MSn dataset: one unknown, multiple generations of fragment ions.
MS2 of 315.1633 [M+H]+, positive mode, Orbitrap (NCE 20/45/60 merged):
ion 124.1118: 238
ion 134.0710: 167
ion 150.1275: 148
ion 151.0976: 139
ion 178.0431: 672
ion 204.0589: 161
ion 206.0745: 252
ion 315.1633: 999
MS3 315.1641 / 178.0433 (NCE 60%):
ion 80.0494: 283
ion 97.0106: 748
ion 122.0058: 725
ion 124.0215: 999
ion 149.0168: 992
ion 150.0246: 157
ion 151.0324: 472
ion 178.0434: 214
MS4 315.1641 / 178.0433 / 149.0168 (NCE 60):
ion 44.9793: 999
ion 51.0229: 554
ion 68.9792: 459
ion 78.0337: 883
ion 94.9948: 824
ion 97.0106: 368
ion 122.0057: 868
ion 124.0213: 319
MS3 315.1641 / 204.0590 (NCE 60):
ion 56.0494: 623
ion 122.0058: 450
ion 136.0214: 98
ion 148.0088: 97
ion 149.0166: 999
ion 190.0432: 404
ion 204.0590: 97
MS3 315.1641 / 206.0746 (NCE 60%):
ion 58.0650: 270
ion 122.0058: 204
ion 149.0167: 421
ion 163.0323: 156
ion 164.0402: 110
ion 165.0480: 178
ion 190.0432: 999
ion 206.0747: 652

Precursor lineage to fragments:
C17H23N4S+, minus C9H15N gives C8H8N3S+, minus CH3N gives C7H5N2S+
C17H23N4S+, minus C7H13N gives C10H10N3S+
C17H23N4S+, minus C7H11N gives C10H12N3S+
Formula: C17H22N4S
Smiles: c1nc(N2CC(N3CC4CCCC4C3)C2)c2scc(C)c2n1
Name: 1-{7-methylthieno[3,2-d]pyrimidin-4-yl}-3-{octahydrocyclopenta[c]pyrrol-2-yl}azetidine
